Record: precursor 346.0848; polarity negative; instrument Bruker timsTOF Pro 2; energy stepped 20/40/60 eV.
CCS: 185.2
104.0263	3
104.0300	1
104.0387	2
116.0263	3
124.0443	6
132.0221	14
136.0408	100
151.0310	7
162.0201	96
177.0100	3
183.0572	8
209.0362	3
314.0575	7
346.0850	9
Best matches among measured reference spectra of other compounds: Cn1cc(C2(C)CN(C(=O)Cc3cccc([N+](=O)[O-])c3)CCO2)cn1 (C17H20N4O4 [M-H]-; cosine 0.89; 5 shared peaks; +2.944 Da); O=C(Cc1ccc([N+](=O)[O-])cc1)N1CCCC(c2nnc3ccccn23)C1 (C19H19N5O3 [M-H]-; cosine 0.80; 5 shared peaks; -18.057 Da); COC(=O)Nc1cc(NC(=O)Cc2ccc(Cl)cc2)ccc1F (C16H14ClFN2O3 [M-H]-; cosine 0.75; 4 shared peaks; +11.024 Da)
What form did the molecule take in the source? [M-H]-
Formula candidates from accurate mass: C16H14FN3O5 (+0.9 ppm), C12H27ClNO2PS2 (+3.3 ppm), C13H21ClF3NO2S (-3.7 ppm), C9H19FN3O8P (+7.8 ppm); 89 CHNOPSFCl formulas within 10 ppm
What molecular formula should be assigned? C16H14FN3O5
Peak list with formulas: 314.0575 C15H9FN3O4-; 183.0572 C8H8FN2O2-; 162.0201 C8H4NO3-; 151.0310 C7H4FN2O-; 136.0408 C7H6NO2-
Detected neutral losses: CH4O (methanol) to 314.0575
Resolved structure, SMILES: COC(=O)Nc1cc(NC(=O)Cc2ccc([N+](=O)[O-])cc2)ccc1F
